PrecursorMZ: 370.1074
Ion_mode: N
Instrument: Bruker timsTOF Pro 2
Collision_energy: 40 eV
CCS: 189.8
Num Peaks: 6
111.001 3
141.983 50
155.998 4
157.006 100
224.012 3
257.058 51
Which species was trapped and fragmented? [M-H]-
Theoretical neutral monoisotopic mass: 371.1136
Annotated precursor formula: C17H21ClNO6-
Which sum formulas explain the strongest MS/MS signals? 224.012 C10H7ClNO3-, 157.006 C7H6ClO2-, 155.998 C7H5ClO2-, 111.001 C6H4Cl-
How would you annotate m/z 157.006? C7H6ClO2-
What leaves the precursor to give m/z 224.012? C7H14O3
Proposed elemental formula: C17H22ClNO6
Equivalents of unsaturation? 7
What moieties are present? carboxylic acid, amide, methoxy, benzene ring, morpholine, aryl chloride
Give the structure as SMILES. COc1cc(C(=O)N2CCOCC2C(=O)O)cc(Cl)c1OCC(C)C
Which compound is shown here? 4-[3-chloro-5-methoxy-4-(2-methylpropoxy)benzoyl]morpholine-3-carboxylic acid
